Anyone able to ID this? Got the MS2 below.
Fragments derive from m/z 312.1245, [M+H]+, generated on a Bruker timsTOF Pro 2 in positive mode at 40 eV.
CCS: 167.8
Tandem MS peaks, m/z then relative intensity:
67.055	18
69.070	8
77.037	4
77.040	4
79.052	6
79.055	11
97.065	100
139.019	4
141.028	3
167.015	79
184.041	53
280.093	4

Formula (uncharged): C15H18FNO5. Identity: 3-fluoro-4-{[4-(methoxymethyl)oxan-4-yl]carbamoyl}benzoic acid. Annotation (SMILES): COCC1(NC(=O)c2ccc(C(=O)O)cc2F)CCOCC1.
